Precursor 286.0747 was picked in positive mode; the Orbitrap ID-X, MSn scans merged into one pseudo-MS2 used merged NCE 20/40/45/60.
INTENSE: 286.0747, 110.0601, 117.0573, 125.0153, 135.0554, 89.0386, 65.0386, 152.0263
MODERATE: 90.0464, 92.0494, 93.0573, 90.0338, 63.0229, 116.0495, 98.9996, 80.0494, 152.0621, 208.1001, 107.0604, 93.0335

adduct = [M+H]+
formula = C15H12ClN3O
precursor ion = C15H13ClN3O+
smiles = Nc1cccc(Nc2ncc(-c3ccc(Cl)cc3)o2)c1
name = SIRT7 inhibitor 97491
